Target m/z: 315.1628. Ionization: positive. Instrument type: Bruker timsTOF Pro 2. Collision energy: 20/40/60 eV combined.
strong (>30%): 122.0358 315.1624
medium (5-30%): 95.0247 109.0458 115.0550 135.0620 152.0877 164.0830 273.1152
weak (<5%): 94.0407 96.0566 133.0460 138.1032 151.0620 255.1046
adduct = [M+H]+
formula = C17H19FN4O
smiles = CC1CNc2c(C(=O)NC3CC3c3ccc(F)cc3)cnn2C1
